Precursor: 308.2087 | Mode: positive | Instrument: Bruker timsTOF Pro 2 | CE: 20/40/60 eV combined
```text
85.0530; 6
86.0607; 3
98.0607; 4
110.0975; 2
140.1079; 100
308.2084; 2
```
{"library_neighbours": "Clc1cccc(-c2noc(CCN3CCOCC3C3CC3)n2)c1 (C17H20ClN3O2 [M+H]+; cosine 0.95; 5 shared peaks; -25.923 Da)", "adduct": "[M+H]+", "candidate_formulas": "C15H25N5O2 (+1.9 ppm), C14H30ClN3O2 (-4.0 ppm), C10H23F2N9 (-9.8 ppm); 10 CHNOPSFCl formulas within 10 ppm", "formula": "C15H25N5O2", "rdbe": "6", "smiles": "C1CC(Cn2nnnc2CN2CCOCC2C2CC2)CCO1"}
